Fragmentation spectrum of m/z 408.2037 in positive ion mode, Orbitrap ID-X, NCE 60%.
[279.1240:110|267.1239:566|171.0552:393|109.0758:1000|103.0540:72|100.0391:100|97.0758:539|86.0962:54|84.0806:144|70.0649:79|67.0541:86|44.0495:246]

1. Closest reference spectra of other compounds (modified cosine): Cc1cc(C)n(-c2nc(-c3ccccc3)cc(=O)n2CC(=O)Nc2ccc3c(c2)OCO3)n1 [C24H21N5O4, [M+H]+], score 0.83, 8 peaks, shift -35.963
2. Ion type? [M+H]+
3. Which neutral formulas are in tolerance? C13H27FN9O3P (+1.4 ppm), C22H25N5O3 (+1.7 ppm), C20H22FN9 (-4.4 ppm); 46 CHNOPSFCl formulas within 5 ppm
4. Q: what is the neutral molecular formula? C22H25N5O3
5. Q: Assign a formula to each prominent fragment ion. 267.1239 C15H15N4O+; 171.0552 C10H7N2O+; 97.0758 C5H9N2+; 84.0806 C5H10N+; 44.0495 C2H6N+
6. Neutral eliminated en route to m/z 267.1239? C7H11NO2
7. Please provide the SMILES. O=C(Cn1c(-n2nc(C)cc2C)nc(-c2ccccc2)cc1=O)NCC1CCCO1
